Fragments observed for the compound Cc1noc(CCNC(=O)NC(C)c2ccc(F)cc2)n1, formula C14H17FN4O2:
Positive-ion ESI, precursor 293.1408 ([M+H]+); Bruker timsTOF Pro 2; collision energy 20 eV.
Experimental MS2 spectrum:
99.057[13] 103.054[5] 111.056[7] 123.062[100] 128.082[41] 154.062[82] 171.089[24]
